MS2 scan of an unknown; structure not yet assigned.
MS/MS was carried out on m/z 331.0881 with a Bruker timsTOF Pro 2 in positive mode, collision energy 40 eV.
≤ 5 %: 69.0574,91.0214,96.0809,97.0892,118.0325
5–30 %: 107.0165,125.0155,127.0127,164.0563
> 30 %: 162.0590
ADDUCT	[M+H]+
FORMULA	C14H19ClN2O3S
NAME	N-[(4-chlorophenyl)methyl]-2-(1,1-dioxo-1lambda6,4-thiazepan-4-yl)acetamide
SMILES	O=C(CN1CCCS(=O)(=O)CC1)NCc1ccc(Cl)cc1
